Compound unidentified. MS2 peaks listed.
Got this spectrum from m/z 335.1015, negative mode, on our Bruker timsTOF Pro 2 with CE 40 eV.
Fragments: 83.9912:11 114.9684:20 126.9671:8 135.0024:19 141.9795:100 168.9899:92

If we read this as [M-H]-, the neutral should be 335.1015 + 1.0073 = 336.1088 Da.
Exam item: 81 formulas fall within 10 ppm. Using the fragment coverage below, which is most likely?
C12H21FN4O2S2 -0.7 ppm, 97%
C13H25N2O2PS2 -2.2 ppm, 97%
C15H20N4OS2 +2.7 ppm, 97%
Rather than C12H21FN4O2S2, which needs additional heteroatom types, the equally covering C15H20N4OS2 is selected (+2.7 ppm, RDBE 8).
Peak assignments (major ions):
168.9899 C6H5N2S2-, loss of C9H14N2O
141.9795 C5H4NS2-, loss of C10H15N3O
Fragment-to-structure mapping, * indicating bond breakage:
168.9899 *Nc1nc2sc(C)cc2s1
141.9795 *c1cc2sc(*)nc2s1
Hence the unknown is Cc1cc2sc(NC(=O)NC3CCN(C4CC4)CC3)nc2s1, corresponding to C15H20N4OS2.
